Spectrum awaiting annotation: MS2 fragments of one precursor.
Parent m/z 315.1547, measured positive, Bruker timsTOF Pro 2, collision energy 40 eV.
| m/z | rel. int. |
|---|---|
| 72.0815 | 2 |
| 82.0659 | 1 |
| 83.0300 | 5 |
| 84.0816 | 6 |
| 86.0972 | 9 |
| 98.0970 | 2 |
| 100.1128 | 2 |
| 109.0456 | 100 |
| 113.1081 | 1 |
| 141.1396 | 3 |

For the [M+H]+ case the neutral comes to 315.1547 - 1.0073 = 314.1474 Da.
Formula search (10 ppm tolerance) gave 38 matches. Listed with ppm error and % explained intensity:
C10H18F4N6O -1.3 ppm, 100%
C13H17F3N6 +2.4 ppm, 100%
C15H23FN2O2S +3.2 ppm, 100%
Both C15H23FN2O2S and C13H17F3N6 account for the product ions equally. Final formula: C15H23FN2O2S (+3.2 ppm, RDBE 5).
Peak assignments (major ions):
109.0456 C7H6F+, loss of C8H18N2O2S; fluorobenzyl
86.0972 C5H12N+, loss of C10H12FNO2S
84.0816 C5H10N+, loss of C10H14FNO2S
Annotated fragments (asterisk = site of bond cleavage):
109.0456 *Cc1cccc(F)c1
Annotated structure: 4-ethyl-1-[(3-fluorophenyl)methanesulfonyl]-2-methyl-1,4-diazepane (C15H23FN2O2S), CCN1CCCN(S(=O)(=O)Cc2cccc(F)c2)C(C)C1
